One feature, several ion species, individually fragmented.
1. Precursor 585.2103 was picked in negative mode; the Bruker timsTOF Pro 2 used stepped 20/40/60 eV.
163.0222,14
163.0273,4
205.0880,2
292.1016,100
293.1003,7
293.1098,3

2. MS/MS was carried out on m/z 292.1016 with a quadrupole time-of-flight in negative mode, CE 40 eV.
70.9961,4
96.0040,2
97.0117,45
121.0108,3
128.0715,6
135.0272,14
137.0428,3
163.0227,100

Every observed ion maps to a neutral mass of 293.1088 from 585.2103 as [2M-H]-; 293.1089 from 292.1016 as [M-H]-.
What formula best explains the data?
C15H19NO3S
Fragment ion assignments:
from the [M-H]- precursor, 163.0227 C9H7OS-; 135.0272 C8H7S-; 128.0715 C6H10NO2-; 97.0117 C5H5S-
Inferred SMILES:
C1C(C(=O)N2CCCCC2C(=O)O)C1c1sccc1C
Compound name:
1-[2-(3-methylthiophen-2-yl)cyclopropanecarbonyl]piperidine-2-carboxylic acid
